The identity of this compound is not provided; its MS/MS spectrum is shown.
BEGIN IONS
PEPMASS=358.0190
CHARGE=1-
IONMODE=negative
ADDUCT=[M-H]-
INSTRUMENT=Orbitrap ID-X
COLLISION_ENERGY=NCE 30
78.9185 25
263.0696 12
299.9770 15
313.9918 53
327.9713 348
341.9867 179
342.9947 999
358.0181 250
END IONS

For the [M-H]- case the neutral comes to 358.0190 + 1.0073 = 359.0263 Da.
The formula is C16H14BrN3O2 (-1.8 ppm, RDBE 11).
Fragment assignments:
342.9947 C15H10BrN3O2-, loss of a methyl radical (CH3)
341.9867 C15H9BrN3O2-, loss of CH4
327.9713 C14H7BrN3O2-, loss of C2H6
313.9918 C14H9BrN3O-, loss of C2H4O
Rough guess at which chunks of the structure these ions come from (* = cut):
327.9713 *Oc1cc2ncnc(Nc3cccc(Br)c3)c2cc1O*
What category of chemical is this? Diazanaphthalenes / Benzodiazines
Structure: COc1cc2ncnc(Nc3cccc(Br)c3)c2cc1OC (C16H14BrN3O2).
A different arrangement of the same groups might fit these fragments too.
